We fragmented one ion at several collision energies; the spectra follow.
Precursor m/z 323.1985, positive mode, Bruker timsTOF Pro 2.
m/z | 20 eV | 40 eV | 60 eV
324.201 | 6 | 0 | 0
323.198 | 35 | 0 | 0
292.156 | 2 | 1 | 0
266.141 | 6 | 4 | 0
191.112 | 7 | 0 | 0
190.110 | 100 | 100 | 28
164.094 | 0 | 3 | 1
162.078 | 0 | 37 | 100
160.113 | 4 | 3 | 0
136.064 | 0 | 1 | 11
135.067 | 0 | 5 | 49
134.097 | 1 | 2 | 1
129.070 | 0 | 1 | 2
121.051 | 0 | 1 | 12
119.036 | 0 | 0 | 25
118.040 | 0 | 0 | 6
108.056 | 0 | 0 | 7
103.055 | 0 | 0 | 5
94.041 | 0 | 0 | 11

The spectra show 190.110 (C9H12N5+) as the strongest signal at low energy, with 162.078 (C7H8N5+) taking its place at high energy.
1. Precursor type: [M+H]+
2. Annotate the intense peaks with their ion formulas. 190.110 C9H12N5+, 162.078 C7H8N5+, 136.064 C5H6N5+, 135.067 C6H7N4+, 121.051 C5H5N4+, 119.036 C5H3N4+
3. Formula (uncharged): C18H22N6
4. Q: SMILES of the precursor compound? CCn1cnc2c(N3CCN(C)CC3c3ccccc3)ncnc21
